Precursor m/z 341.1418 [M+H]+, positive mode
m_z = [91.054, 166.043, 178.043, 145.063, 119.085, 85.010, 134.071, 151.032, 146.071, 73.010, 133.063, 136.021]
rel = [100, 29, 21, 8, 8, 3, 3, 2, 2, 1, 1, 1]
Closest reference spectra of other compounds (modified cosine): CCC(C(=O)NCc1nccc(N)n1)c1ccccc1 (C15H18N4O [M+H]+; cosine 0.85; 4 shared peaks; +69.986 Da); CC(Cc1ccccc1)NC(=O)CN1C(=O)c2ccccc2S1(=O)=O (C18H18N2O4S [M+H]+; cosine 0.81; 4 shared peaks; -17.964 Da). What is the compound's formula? C18H20N4OS. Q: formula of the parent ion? C18H21N4OS+. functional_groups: amide; benzene ring; pyrazole; thiazole. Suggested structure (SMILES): CCC(C(=O)NCCc1csc(-n2cccn2)n1)c1ccccc1. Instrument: Orbitrap ID-X. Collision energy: NCE 60%.
